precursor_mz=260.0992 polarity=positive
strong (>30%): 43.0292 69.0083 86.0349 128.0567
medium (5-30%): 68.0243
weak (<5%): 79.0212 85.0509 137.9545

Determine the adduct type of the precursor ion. [M+H]+. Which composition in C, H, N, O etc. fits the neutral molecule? C8H13N5O5. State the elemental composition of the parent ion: C8H14N5O5+. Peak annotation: 128.0567 C3H6N5O+, 85.0509 C2H5N4+. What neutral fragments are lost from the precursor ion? C5H8O4 (an anhydropentose) to 128.0567. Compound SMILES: Nc1nc(N)n(C2OC(CO)C(O)C2O)c(=O)n1. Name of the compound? 6-Amino-5-azacytidine. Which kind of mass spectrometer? Orbitrap ID-X, MSn scans merged into one pseudo-MS2. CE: NCE 15/20/40/60 merged.
